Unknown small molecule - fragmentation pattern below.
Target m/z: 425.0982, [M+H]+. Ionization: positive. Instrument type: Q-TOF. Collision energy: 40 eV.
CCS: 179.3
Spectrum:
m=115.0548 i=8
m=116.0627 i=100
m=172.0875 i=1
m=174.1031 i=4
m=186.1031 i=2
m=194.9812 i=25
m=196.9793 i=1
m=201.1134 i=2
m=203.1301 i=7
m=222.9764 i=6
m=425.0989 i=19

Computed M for [M+H]+: 425.0982 - 1.0073 = 424.0909
Allowing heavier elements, C21H21BrN4O fits at +2.5 ppm (RDBE 13).
How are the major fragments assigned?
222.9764 C10H8BrO+, loss of C11H14N4
203.1301 C11H15N4+, loss of C10H7BrO
194.9812 C9H8Br+, loss of C12H14N4O
174.1031 C10H12N3+, loss of C11H10BrNO
116.0627 C9H8+, loss of C12H14BrN4O
115.0548 C9H7+, loss of C12H15BrN4O
Name: 1-[1-(3-bromophenyl)cyclopropanecarbonyl]-3-{[1,2,4]triazolo[4,3-a]pyridin-3-yl}piperidine; Formula: C21H21BrN4O; SMILES: C(=O)(N1CCCC(c2nnc3ccccn23)C1)C1(c2cccc(Br)c2)CC1
